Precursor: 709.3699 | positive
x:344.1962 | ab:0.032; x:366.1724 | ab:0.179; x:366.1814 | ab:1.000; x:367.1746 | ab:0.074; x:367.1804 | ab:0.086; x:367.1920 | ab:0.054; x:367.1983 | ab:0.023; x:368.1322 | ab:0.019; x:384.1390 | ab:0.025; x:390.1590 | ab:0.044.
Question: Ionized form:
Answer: [2M+Na]+
Question: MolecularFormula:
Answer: C19H25N3O3
Question: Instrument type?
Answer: Bruker timsTOF Pro 2
Question: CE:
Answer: 40 eV
Question: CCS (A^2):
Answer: 252.1
